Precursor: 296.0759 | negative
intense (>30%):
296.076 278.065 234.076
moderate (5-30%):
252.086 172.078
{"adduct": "[M-H]-", "formula": "C12H16BNO5S", "precursor_ion": "C12H15BNO5S-", "name": "Vaborbactam", "smiles": "O=C(O)CC1CCC(NC(=O)Cc2cccs2)B(O)O1", "instrument": "Orbitrap ID-X", "collision_energy": "NCE 20%"}
